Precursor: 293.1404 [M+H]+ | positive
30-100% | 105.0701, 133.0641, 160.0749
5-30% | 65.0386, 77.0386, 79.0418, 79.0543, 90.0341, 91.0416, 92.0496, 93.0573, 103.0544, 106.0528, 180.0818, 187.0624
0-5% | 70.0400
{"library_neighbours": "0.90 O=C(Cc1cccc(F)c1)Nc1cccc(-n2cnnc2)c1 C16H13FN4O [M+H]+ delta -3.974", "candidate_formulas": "C17H16N4O (+2.4 ppm), C16H20O5 (+7.0 ppm), C13H22ClFN2O2 (-7.7 ppm); 25 CHNOPSFCl formulas within 10 ppm", "formula": "C17H16N4O", "diagnostic_ions": "77.0386 = phenyl", "smiles": "Cc1ccccc1CC(=O)Nc1cccc(-n2cnnc2)c1", "instrument": "Bruker timsTOF Pro 2", "collision_energy": "60 eV", "ccs": "179.2"}
